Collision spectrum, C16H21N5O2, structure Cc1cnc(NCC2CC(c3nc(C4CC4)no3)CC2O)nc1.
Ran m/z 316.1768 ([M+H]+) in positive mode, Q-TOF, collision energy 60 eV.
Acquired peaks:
strong (>30%): 77.039 79.055 93.045 110.072 122.072
medium (5-30%): 95.061 107.050
weak (<5%): 66.035 80.051 81.045 83.061 105.034 111.056 120.056 159.092 160.088 186.103
